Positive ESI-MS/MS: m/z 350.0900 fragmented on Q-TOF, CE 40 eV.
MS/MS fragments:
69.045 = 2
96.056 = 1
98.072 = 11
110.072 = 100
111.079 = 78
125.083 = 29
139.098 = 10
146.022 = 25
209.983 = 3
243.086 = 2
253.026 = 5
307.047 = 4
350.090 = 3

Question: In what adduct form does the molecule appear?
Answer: [M+H]+
Question: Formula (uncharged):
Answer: C12H14F3N5O2S
Question: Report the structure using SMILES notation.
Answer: Cc1nnc(CN(C)S(=O)(=O)c2ccc(C(F)(F)F)nc2)n1C
